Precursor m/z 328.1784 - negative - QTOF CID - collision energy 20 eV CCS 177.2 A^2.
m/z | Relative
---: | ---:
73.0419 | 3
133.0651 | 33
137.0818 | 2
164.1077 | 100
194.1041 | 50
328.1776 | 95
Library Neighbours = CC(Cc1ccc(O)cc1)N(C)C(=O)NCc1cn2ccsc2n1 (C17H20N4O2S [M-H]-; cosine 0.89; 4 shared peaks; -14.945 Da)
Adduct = [M-H]-
Neutral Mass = 329.1852
Formula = C17H23N5O2
Smiles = CC(Cc1ccc(O)cc1)N(C)C(=O)NC1CCCn2ncnc21
